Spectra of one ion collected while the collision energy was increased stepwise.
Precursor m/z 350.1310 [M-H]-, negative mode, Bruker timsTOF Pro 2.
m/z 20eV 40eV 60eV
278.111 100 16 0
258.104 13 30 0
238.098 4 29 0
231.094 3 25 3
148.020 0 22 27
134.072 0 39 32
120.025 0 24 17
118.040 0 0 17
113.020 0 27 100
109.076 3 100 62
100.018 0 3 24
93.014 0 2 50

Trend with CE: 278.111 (C14H14F2N3O-) dominant early, 113.020 (C6H3F2-) dominant late.
{"fragments": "278.111 C14H14F2N3O-; 238.098 C14H12N3O-; 148.020 C8H3FNO-; 134.072 C7H8N3-; 120.025 C7H3FN-; 113.020 C6H3F2-; 109.076 C6H9N2-; 93.014 C6H2F-", "formula": "C17H19F2N3O3", "smiles": "CC(C)c1cc(C(=O)N(CCC(=O)O)Cc2cccc(F)c2F)n[nH]1"}
